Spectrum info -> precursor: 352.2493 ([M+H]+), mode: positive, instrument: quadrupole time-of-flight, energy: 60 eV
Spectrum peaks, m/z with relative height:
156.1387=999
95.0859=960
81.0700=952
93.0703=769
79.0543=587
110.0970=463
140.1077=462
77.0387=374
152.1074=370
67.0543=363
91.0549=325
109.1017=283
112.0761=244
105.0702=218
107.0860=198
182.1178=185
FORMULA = C20H33NO4
SMILES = CCOC(=O)C1CCC(CC(=O)N2CCC3(CCOCC3)CC2)CC1
